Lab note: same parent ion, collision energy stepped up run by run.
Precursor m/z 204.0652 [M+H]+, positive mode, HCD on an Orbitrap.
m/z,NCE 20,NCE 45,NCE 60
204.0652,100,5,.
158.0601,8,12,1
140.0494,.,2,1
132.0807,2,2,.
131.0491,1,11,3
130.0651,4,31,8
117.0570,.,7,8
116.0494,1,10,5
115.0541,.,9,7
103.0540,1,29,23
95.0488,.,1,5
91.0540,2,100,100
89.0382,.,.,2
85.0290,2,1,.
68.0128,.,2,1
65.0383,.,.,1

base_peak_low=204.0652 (C11H10NO3+); base_peak_high=91.0540 (C7H7+)
fragments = 158.0601 C10H8NO+, 130.0651 C9H8N+, 91.0540 C7H7+
formula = C11H9NO3
smiles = O=C(O)c1ncc(Cc2ccccc2)o1
